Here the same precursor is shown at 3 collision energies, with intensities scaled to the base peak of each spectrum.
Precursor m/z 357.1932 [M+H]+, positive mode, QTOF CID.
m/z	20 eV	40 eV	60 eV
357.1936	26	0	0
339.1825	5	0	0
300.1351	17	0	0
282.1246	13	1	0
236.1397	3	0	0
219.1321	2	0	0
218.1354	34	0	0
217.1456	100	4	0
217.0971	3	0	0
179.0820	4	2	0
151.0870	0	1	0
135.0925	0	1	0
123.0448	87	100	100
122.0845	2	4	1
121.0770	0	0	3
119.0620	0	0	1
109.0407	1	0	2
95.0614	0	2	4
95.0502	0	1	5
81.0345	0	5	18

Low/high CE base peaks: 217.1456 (C12H17N4+) / 123.0448 (C7H7O2+).
Question: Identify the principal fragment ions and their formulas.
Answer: 300.1351 C16H18N3O3+; 282.1246 C16H16N3O2+; 217.1456 C12H17N4+; 123.0448 C7H7O2+; 81.0345 C5H5O+
Question: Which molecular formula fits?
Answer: C19H24N4O3
Question: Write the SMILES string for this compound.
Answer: Cc1cc(C(=O)NC2CCC(=O)N(C3CC3)C2c2ccnn2C)c(C)o1
